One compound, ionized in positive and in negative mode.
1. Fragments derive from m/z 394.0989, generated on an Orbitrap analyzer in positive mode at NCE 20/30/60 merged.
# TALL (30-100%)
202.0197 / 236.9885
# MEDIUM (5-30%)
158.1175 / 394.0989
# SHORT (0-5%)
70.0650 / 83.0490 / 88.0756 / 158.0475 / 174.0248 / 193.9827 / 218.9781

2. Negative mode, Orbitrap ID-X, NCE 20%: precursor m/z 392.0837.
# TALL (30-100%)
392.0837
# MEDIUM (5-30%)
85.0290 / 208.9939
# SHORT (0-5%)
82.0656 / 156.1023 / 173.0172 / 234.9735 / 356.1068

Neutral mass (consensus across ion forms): 393.0916 from 394.0989 as [M+H]+, 393.0910 from 392.0837 as [M-H]-
{"formula": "C18H20ClN3O3S", "fragments": "from the [M+H]+ precursor, 236.9885 C10H6ClN2OS+, 158.1175 C8H16NO2+, 88.0756 C4H10NO+", "smiles": "CC1CN(C(=O)Nc2cccnc2-c2ccc(Cl)s2)CC2(CCOC2)O1"}
